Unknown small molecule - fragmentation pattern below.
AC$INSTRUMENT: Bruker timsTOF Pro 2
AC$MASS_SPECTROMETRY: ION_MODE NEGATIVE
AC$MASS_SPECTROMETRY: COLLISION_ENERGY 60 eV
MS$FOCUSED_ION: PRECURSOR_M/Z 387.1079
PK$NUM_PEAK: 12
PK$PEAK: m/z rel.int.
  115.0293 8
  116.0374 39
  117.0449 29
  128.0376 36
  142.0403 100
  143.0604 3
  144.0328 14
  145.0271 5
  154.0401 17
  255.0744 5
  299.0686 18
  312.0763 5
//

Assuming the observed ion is [M-H]-, M is 387.1079 + 1.0073 = 388.1152 Da.
Of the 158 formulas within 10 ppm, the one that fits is C19H15F3N4O2 (+1.2 ppm, RDBE 13).
Explaining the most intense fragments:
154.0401 C9H4N3-, loss of C10H10F3NO2
142.0403 C8H4N3-, loss of C11H10F3NO2
128.0376 C8H4N2-, loss of C11H10F3N2O2
117.0449 C7H5N2-, loss of C12H9F3N2O2
116.0374 C7H4N2-, loss of C12H10F3N2O2
Fragment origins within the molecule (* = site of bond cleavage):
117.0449 *c1c[nH]c2ncccc12
116.0374 *c1c[nH]c2ncccc12
With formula C19H15F3N4O2, the structure that explains the spectrum is O=C1NCCN(C(=O)c2c[nH]c3ncccc23)C1c1ccc(C(F)(F)F)cc1.
